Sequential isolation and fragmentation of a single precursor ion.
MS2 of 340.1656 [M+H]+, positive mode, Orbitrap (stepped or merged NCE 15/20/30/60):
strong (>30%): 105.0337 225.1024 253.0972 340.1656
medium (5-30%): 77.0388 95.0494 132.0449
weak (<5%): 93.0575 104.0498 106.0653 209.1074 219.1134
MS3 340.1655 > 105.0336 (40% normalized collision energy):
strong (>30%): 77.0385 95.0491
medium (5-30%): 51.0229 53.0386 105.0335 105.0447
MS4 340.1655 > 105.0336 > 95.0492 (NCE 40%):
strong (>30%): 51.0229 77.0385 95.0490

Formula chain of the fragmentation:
C19H22N3O3+ -(C12H17N3O2)-> C7H5O+
Give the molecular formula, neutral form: C19H21N3O3. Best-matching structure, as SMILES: O=C(NC(Cc1cccnc1)C(=O)NC1CCOC1)c1ccccc1.
